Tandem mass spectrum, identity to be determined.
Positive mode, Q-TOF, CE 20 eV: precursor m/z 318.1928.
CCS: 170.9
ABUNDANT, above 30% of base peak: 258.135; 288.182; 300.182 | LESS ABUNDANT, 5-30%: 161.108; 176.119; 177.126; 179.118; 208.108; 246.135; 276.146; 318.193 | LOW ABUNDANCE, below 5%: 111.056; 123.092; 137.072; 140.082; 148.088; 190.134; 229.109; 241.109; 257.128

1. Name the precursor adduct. [M+H]+
2. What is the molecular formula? C16H23N5O2
3. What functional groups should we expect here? methoxy, secondary amine, pyrazole, pyrimidine
4. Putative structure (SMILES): COc1nccc(CNC2CCOC2c2ccnn2C(C)C)n1
